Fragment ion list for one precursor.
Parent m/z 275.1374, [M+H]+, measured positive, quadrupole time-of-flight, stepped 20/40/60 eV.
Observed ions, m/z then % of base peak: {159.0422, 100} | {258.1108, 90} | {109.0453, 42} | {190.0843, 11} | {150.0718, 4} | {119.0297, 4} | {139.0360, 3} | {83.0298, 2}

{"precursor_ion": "C13H18F3N2O+", "formula": "C13H17F3N2O", "smiles": "NCCCC(=O)N(C)Cc1ccccc1C(F)(F)F"}
